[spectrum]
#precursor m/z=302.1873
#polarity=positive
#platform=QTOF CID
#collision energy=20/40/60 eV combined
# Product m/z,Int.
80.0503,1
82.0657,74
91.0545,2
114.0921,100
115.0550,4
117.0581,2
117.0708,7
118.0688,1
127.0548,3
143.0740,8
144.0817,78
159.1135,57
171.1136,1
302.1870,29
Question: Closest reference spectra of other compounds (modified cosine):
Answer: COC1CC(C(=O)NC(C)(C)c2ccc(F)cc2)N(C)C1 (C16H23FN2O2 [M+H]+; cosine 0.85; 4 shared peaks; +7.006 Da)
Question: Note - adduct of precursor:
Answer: [M+H]+
Question: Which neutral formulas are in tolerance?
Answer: C17H23N3O2 (+3.3 ppm), C12H24ClN7 (+6.1 ppm), C14H24F5N (-9.5 ppm); 16 CHNOPSFCl formulas within 10 ppm
Question: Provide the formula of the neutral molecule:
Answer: C17H23N3O2
Question: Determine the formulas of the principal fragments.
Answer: 159.1135 C7H15N2O2+, 144.0817 C10H10N+, 143.0740 C10H9N+, 127.0548 C10H7+, 115.0550 C9H7+, 114.0921 C6H12NO+, 82.0657 C5H8N+
Question: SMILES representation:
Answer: COC1CC(C(=O)NCCc2cc3ccccc3[nH]2)N(C)C1
Question: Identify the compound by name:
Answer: (2S,4S)-N-[2-(1H-indol-2-yl)ethyl]-4-methoxy-1-methylpyrrolidine-2-carboxamide
